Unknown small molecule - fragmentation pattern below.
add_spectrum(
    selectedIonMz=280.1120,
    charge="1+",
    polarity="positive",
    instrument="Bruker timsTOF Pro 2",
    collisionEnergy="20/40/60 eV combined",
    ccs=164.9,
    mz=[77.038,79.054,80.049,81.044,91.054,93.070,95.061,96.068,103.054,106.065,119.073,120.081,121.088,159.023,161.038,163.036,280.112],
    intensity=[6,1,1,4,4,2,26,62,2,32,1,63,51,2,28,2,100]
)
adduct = [M+H]+
formula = C13H17N3O2S
name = N-(2,4-dimethylphenyl)-3,5-dimethyl-1H-pyrazole-4-sulfonamide
smiles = Cc1ccc(NS(=O)(=O)c2c(C)n[nH]c2C)c(C)c1
